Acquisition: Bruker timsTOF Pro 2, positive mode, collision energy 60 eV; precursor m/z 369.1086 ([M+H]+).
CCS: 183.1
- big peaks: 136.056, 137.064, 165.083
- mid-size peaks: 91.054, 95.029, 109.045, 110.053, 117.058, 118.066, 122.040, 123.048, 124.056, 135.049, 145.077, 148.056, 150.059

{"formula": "C17H18F2N2O3S", "smiles": "N1(c2ccc(F)c(NCCOc3ccc(F)cc3)c2)CCCS1(=O)=O"}
